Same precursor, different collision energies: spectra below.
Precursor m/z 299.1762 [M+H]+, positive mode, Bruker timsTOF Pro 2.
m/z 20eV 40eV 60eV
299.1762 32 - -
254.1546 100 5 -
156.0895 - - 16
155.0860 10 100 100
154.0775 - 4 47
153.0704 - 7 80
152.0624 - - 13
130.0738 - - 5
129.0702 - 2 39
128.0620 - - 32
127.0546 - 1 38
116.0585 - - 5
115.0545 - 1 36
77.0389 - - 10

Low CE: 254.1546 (C17H20NO+) most intense. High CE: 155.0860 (C12H11+) most intense.
formula	C18H22N2O2
smiles	COC1CC(C(N)=O)N(CCc2ccc3ccccc3c2)C1
